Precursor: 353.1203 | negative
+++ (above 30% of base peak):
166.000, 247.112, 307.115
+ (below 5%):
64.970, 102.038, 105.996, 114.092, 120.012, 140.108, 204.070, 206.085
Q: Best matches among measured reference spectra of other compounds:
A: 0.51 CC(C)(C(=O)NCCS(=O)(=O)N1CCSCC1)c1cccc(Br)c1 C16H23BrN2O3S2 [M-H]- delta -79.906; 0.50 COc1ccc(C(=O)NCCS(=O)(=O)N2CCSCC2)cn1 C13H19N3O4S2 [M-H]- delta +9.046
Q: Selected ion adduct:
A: [M+HCOO]-
Q: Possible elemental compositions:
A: C12H24N2O3S2 (-2.4 ppm), C12H18F6O2 (+3.2 ppm), C12H16N6O4 (-3.9 ppm), C11H20F4O5 (-8.4 ppm); 40 CHNOPSFCl formulas within 10 ppm
Q: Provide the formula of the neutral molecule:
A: C12H24N2O3S2
Q: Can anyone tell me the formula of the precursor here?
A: C13H25N2O5S2-
Q: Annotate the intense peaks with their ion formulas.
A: 307.115 C12H23N2O3S2-, 247.112 C10H19N2O3S-, 206.085 C8H16NO3S-, 166.000 C4H8NO2S2-, 120.012 C3H6NO2S-
Q: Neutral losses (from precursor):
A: CH2O2 (formic acid from the adduct) to 307.115
Q: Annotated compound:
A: 2-ethyl-N-[2-(thiomorpholine-4-sulfonyl)ethyl]butanamide
Q: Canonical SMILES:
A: CCC(CC)C(=O)NCCS(=O)(=O)N1CCSCC1
Q: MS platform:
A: Bruker timsTOF Pro 2
Q: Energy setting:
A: stepped 20/40/60 eV
Q: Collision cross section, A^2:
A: 180.7
